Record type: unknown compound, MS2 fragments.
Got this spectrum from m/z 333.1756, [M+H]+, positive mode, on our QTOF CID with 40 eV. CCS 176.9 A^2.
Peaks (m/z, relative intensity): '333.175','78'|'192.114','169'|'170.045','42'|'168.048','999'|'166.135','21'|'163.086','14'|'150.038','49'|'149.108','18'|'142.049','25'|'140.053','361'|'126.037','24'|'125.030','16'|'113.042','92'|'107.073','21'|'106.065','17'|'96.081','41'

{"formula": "C17H24N4OS", "smiles": "n1(C)ccnc1C1CCCN(C(=O)c2scnc2C(C)(C)C)C1"}
